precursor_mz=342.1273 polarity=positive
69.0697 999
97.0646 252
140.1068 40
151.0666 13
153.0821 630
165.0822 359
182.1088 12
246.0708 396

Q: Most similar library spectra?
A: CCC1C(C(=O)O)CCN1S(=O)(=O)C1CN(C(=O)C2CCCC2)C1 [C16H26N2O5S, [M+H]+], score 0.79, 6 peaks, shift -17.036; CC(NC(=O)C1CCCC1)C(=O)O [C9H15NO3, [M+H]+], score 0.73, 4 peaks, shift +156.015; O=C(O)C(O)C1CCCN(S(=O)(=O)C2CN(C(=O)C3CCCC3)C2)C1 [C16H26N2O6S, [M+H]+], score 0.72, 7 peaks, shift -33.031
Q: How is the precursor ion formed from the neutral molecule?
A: [M+H]+
Q: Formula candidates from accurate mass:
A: C18H19N3O2S (+0.7 ppm), C13H22F3N3S2 (-2.1 ppm), C15H20FN3O3S (-2.7 ppm); 32 CHNOPSFCl formulas within 5 ppm
Q: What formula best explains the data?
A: C15H20FN3O3S
Q: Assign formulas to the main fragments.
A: 246.0708 C9H13FN3O2S+; 165.0822 C9H10FN2+; 153.0821 C8H10FN2+; 97.0646 C6H9O+; 69.0697 C5H9+
Q: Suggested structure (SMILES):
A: CN1c2ccc(F)cc2N(CCNC(=O)C2CCCC2)S1(=O)=O
Q: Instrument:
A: Orbitrap ID-X
Q: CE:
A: NCE 30
